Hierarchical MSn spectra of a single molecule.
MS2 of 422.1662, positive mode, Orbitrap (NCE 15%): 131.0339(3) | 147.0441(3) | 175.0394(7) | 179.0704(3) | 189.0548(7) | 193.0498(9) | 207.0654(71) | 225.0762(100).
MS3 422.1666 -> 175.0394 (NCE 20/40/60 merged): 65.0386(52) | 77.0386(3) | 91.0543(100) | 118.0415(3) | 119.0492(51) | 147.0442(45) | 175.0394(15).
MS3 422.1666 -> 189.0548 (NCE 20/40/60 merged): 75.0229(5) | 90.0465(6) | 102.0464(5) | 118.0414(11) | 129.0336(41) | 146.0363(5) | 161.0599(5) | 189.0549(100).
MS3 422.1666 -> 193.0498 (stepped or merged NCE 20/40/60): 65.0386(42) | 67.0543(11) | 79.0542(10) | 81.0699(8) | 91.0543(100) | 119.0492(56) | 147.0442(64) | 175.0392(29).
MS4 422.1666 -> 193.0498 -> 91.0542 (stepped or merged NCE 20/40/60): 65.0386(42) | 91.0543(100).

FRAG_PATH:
C17H28NO11+ -(C7H21NO8)-> C10H7O3+
C17H28NO11+ -(C6H19NO8)-> C11H9O3+
C17H28NO11+ -(C7H19NO7)-> C10H9O4+ -(C3H2O4)-> C7H7+
ADDUCT	[M+NH4]+
FORMULA	C17H24O11
CLASS	Terpene glycosides
NAME	Gardenoside
SMILES	COC(=O)C1=COC(OC2OC(CO)C(O)C(O)C2O)C2C1C=CC2(O)CO
